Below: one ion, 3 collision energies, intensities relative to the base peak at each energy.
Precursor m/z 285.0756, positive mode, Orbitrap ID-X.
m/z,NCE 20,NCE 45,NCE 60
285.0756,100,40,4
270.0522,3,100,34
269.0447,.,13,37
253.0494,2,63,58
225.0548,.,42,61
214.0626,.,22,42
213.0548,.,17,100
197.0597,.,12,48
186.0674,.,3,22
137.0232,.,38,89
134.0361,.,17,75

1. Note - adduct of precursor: [M+H]+
2. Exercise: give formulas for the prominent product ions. 270.0522 C15H10O5+; 269.0447 C15H9O5+; 253.0494 C15H9O4+; 225.0548 C14H9O3+; 134.0361 C8H6O2+
3. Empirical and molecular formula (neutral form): C16H12O5
4. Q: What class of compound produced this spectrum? Phenylpropanoids and polyketides / Isoflavonoids
5. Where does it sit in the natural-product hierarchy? Shikimates and Phenylpropanoids > Isoflavonoids > Isoflavones
6. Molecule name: 3'-Methoxydaidzein
7. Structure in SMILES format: COc1cc(-c2coc3cc(O)ccc3c2=O)ccc1O
